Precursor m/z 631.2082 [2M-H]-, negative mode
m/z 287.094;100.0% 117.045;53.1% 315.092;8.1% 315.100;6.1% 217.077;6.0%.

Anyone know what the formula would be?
C17H12N6O
Formula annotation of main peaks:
315.100 C17H11N6O-; 217.077 C15H9N2-
What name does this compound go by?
N-(quinolin-3-yl)-3-(1H-1,2,3,4-tetrazol-1-yl)benzamide
Report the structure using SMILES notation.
c1ccc(C(=O)Nc2cnc3ccccc3c2)cc1-n1cnnn1
Instrument:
Bruker timsTOF Pro 2
Which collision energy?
60 eV
CCS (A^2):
236.2
